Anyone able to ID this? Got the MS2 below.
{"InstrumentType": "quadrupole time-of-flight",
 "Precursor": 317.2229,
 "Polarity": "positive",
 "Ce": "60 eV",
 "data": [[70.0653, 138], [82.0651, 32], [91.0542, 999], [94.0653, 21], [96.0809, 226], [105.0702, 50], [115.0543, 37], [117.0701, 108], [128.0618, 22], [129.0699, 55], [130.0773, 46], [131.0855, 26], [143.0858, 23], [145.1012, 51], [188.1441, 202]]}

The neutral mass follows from [M+H]+ as 317.2229 - 1.0073 = 316.2156 Da.
10 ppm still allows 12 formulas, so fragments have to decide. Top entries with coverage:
C19H28N2O2 +1.7 ppm, 100%
C12H25FN8O +6.6 ppm, 85%
C14H26F2N6 -9.7 ppm, 75%
Most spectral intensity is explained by C19H28N2O2; it sits at +1.7 ppm with RDBE 7.
With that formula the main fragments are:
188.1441 C13H18N+, loss of C6H11NO2
117.0701 C9H9+, loss of C10H20N2O2
96.0809 C6H10N+, loss of C13H19NO2
91.0542 C7H7+, loss of C12H22N2O2; benzyl/tropylium
70.0653 C4H8N+, loss of C15H21NO2
Substructures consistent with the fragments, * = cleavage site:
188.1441 *CN1CCC(Cc2ccccc2)CC1
91.0542 *Cc1ccccc1
Result: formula C19H28N2O2, SMILES O=C(CN1CCC(Cc2ccccc2)CC1)NC1CCOCC1
